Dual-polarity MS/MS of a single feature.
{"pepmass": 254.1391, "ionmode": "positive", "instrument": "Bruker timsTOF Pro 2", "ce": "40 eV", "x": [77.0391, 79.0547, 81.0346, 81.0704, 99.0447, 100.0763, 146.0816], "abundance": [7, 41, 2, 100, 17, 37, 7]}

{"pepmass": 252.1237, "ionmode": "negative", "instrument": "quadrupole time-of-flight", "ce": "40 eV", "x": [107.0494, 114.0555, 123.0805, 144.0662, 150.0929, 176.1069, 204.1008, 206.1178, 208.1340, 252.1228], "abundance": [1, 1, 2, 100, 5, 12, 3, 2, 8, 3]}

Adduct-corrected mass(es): 253.1318 from 254.1391 as [M+H]+; 253.1310 from 252.1237 as [M-H]-.
What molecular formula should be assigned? C13H19NO4
Formula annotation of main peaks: from the [M-H]- precursor, 208.1340 C12H18NO2-, 204.1008 C12H14NO2-, 176.1069 C11H14NO-, 150.0929 C9H12NO-, 144.0662 C6H10NO3-
Suggested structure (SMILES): O=C(NC1(C(=O)O)CCOCC1)C1CC=CCC1
Name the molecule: 4-(cyclohex-3-ene-1-amido)oxane-4-carboxylic acid
